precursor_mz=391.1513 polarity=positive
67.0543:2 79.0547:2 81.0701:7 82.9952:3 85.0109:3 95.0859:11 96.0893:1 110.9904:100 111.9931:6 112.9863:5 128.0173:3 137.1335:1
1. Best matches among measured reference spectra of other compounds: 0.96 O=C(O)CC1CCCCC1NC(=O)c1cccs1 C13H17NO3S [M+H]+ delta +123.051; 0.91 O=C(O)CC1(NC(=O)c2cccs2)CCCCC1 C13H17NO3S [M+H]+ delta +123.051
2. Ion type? [M+H]+
3. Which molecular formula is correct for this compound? C20H26N2O2S2
4. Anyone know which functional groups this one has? amide; thiophene
5. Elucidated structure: CC1(C)CC(NC(=O)c2cccs2)CC(C)(CNC(=O)c2cccs2)C1
6. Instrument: Bruker timsTOF Pro 2
7. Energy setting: 60 eV
8. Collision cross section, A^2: 191.2
